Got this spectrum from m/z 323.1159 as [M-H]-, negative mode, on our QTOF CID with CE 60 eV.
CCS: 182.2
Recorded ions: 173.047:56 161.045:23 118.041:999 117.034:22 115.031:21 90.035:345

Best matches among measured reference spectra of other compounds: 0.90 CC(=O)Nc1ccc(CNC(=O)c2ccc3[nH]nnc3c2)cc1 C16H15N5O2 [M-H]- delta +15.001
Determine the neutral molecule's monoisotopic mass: 324.1222
Possible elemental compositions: C11H22Cl2N6O (-0.1 ppm), C14H23ClF2N2S (-2.1 ppm), C16H21ClN2O3 (-2.8 ppm), C17H16N4O3 (+2.9 ppm), C13H22ClFN2O4 (-6.3 ppm); 48 CHNOPSFCl formulas within 10 ppm
Molecular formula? C17H16N4O3
Major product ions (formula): 173.047 C8H5N4O-, 118.041 C6H4N3-
Can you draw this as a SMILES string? O=C(NCC(Cc1ccccc1)C(=O)O)c1ccc2[nH]nnc2c1
